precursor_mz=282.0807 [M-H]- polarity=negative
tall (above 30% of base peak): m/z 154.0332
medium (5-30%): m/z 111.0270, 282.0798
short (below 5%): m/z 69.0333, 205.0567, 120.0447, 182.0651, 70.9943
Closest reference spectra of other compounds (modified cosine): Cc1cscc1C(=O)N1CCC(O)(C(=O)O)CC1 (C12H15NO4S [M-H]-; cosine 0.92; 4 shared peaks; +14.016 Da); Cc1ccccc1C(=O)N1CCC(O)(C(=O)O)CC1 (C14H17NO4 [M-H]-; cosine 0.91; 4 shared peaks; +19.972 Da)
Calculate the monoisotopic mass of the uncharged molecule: 283.0878
Possible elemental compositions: C13H17NO4S (+0.5 ppm), C10H15F2NO6 (+4.4 ppm), C10H16ClF2N3O2 (-6.8 ppm); 28 CHNOPSFCl formulas within 10 ppm
From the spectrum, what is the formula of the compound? C13H17NO4S
Key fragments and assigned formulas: 205.0567 C11H11NOS-; 154.0332 C7H8NOS-; 120.0447 C7H6NO-; 111.0270 C6H7S-; 69.0333 C4H5O-
Proposed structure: Cc1scc(C(=O)N2CCC(O)(C(=O)O)CC2)c1C
Instrument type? Bruker timsTOF Pro 2
CE: 40 eV
Collision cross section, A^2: 181.9
